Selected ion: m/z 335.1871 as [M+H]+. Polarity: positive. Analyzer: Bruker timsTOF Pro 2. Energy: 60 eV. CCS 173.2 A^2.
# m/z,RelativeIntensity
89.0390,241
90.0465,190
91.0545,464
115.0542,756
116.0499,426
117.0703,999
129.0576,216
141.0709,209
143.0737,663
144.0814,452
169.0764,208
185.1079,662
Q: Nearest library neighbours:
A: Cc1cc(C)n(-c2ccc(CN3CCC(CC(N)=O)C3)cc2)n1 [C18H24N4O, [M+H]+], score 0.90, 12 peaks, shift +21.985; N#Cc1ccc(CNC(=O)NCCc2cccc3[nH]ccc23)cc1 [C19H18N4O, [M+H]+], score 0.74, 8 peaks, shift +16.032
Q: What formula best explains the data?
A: C20H22N4O
Q: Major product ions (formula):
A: 185.1079 C12H13N2+; 169.0764 C11H9N2+; 116.0499 C8H6N+; 91.0545 C7H7+; 89.0390 C7H5+
Q: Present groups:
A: amide, aniline nitrogen, benzene ring, pyrazole
Q: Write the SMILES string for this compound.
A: CNC(=O)c1ccccc1NCc1ccc(-n2nc(C)cc2C)cc1
